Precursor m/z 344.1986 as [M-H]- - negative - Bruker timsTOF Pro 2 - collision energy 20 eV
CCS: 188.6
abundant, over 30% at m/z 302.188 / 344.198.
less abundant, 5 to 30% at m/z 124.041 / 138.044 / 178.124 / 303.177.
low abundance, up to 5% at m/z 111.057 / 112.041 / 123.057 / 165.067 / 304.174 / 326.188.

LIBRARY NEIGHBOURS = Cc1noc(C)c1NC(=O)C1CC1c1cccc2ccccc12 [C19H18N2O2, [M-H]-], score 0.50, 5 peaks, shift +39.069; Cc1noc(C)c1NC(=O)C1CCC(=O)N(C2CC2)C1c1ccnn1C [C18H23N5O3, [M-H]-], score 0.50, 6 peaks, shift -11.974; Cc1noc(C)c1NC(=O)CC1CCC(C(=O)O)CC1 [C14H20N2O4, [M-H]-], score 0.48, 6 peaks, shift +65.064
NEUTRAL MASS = 345.2052
FORMULA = C19H27N3O3
FRAGMENTS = 326.188 C19H24N3O2-; 302.188 C17H24N3O2-; 178.124 C11H16NO-; 165.067 C8H9N2O2-; 138.044 C6H6N2O2-; 124.041 C6H6NO2-; 123.057 C6H7N2O-; 111.057 C5H7N2O-
NEUTRAL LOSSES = H2O (water) to 326.188
SMILES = o1nc(C)c(NC(=O)CCNC(=O)C23CC4CC(CC(C4)C2)C3)c1C
